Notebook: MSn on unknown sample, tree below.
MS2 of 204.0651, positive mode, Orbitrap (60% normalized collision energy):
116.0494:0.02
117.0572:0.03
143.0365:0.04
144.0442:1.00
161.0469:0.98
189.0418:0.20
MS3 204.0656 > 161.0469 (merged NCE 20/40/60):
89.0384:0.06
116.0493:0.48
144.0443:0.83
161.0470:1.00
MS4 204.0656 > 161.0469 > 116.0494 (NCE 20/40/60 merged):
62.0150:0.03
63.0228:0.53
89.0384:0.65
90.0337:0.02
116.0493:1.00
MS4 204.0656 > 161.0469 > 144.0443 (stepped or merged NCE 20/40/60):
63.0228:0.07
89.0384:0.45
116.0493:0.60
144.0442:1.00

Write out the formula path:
C11H10NO3+ -(C2H3O)-> C9H7NO2+ -(CHO2)-> C8H6N+
C11H10NO3+ -(C2H3O)-> C9H7NO2+ -(HO)-> C9H6NO+
- How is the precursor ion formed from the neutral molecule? [M+H]+
- Which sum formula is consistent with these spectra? C11H9NO3
- What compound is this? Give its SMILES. COc1ccc(C(=O)O)c2cnccc12
